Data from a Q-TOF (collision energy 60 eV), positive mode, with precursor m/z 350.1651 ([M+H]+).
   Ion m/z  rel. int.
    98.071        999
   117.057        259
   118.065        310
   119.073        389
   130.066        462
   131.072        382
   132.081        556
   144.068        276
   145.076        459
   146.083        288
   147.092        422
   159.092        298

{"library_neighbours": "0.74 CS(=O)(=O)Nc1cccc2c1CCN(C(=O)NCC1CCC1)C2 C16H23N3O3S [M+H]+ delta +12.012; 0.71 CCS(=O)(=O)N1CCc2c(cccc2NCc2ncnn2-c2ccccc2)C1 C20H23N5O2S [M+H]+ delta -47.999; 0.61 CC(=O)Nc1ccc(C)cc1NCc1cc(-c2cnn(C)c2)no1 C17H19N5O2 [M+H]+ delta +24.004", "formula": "C16H23N5O2S", "name": "2-(ethanesulfonyl)-N-[(5-ethyl-1H-1,2,4-triazol-3-yl)methyl]-1,2,3,4-tetrahydroisoquinolin-5-amine", "smiles": "CCc1nc(CNc2cccc3c2CCN(S(=O)(=O)CC)C3)n[nH]1"}
